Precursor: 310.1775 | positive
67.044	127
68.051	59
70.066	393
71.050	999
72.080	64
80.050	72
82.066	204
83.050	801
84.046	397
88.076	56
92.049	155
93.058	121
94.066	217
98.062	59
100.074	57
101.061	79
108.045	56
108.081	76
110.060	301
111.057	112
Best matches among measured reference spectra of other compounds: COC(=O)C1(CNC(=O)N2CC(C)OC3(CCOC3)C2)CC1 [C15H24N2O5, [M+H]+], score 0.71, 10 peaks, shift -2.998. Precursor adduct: [M+H]+. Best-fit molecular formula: C15H23N3O4. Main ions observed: 84.046 C4H6NO+; 83.050 C5H7O+; 71.050 C4H7O+. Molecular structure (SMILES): CCc1noc(C)c1NC(=O)N1CC(C)OC2(CCOC2)C1. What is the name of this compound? N-(3-ethyl-5-methyl-1,2-oxazol-4-yl)-7-methyl-2,6-dioxa-9-azaspiro[4.5]decane-9-carboxamide. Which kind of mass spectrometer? Bruker timsTOF Pro 2. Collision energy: 60 eV.
